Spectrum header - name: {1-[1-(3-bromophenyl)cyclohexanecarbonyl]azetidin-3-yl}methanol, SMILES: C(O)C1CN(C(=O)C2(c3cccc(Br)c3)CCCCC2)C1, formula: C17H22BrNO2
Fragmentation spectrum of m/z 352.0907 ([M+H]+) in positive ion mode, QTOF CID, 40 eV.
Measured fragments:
mz,intensity
168.965,100
237.028,21
81.071,10
352.091,5
194.981,4
182.944,4
158.109,4
116.063,3
88.077,3
CCS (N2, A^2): 250.6
